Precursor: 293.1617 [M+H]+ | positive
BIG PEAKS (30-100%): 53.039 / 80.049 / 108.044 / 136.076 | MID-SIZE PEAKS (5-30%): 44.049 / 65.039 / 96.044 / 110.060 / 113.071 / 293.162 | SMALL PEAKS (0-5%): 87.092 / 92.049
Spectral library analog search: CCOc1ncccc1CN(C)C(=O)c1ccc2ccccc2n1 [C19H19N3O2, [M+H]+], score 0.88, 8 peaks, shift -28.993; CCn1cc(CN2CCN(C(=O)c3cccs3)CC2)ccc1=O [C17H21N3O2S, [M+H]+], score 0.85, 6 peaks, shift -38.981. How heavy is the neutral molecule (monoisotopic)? 292.1535. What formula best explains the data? C14H20N4O3. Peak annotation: 136.076 C8H10NO+; 113.071 C5H9N2O+; 110.060 C6H8NO+; 108.044 C6H6NO+; 96.044 C5H6NO+; 80.049 C5H6N+; 53.039 C4H5+; 44.049 C2H6N+. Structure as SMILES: CCOc1ncccc1CNC(=O)N1CCNC(=O)C1C. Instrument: Orbitrap ID-X, MSn scans merged into one pseudo-MS2. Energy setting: NCE 15/20/40/60 merged.
